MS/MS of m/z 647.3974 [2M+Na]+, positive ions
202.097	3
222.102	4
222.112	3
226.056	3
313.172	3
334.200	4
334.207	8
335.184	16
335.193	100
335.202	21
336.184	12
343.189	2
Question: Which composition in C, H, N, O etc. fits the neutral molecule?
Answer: C16H28N2O4
Question: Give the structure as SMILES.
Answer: CCC(C)(CC(=O)O)NC(=O)C1CCN(C(=O)C(C)C)CC1
Question: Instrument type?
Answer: Bruker timsTOF Pro 2
Question: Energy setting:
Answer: stepped 20/40/60 eV
Question: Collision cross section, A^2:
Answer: 250.7
